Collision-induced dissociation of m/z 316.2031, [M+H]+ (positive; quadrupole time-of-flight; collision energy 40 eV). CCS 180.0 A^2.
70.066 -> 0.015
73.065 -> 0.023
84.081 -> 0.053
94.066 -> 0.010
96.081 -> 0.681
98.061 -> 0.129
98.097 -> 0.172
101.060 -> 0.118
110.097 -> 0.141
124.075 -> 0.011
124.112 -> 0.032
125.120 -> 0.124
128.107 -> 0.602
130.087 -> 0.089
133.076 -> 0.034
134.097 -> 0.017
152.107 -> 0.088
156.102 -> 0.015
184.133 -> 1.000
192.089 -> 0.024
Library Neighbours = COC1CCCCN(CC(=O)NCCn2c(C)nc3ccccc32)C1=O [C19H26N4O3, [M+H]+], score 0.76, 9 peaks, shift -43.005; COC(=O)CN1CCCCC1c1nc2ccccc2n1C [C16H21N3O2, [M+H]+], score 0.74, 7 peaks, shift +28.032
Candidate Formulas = C18H25N3O2 (+3.6 ppm), C15H29ClF3N (+5.6 ppm), C15H29N3O2S (-7.1 ppm), C23H25N (-9.1 ppm); 19 CHNOPSFCl formulas within 10 ppm
Formula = C18H25N3O2
Smiles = COC(=O)C(C)CN1CCC(n2c(C)nc3ccccc32)CC1
Name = methyl 2-methyl-3-[4-(2-methyl-1H-1,3-benzodiazol-1-yl)piperidin-1-yl]propanoate
